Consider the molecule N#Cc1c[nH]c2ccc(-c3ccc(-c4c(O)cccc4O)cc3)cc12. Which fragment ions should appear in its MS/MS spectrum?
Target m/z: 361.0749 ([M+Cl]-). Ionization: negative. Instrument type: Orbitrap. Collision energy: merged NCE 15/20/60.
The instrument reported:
abundant (over 30%): 325.097. less abundant (5 to 30%): 257.070,269.106,280.099,281.107. low abundance (up to 5%): 41.998,254.083,267.091.
